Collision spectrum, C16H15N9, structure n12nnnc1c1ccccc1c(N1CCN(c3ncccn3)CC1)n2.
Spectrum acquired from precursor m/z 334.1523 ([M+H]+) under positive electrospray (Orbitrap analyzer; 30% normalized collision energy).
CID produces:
148.087 100 C8H10N3+, 122.071 38 C6H8N3+, 149.082 15 C7H9N4+, 163.098 9 C8H11N4+, 157.076 8, 121.063 7 C6H7N3+, 96.055 7 C4H6N3+, 162.090 6 C8H10N4+
